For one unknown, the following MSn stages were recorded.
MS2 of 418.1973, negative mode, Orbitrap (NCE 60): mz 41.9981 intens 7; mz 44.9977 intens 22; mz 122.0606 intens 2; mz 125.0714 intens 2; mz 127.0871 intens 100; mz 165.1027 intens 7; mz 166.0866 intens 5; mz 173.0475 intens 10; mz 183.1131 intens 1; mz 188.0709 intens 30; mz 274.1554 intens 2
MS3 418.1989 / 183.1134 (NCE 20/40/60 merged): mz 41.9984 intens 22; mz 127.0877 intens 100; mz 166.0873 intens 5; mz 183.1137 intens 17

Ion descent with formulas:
C21H28N3O6-, minus C12H13NO4 gives C9H15N2O2-
{"adduct": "[M+HCOO]-", "formula": "C20H27N3O4", "smiles": "CCC(=O)N1CCCCC1C(=O)NC1CC(=O)N(c2cccc(OC)c2)C1"}
